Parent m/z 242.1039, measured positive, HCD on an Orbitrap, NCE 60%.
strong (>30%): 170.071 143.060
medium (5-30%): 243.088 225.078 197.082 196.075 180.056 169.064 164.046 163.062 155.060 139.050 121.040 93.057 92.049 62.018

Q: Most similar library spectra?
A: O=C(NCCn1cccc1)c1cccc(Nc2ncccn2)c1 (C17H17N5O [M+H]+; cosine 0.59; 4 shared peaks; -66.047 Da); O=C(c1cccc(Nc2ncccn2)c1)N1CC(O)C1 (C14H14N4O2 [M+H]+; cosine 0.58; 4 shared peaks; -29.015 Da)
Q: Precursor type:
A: [M+H]+
Q: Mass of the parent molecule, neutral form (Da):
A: 241.0964
Q: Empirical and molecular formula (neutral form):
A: C12H11N5O
Q: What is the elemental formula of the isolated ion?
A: C12H12N5O+
Q: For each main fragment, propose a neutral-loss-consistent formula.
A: 225.078 C12H9N4O+, 197.082 C11H9N4+, 196.075 C11H8N4+, 163.062 C7H7N4O+, 92.049 C6H6N+
Q: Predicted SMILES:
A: Nc1nc(=O)c2[nH]cc(Cc3cccnc3)c2[nH]1
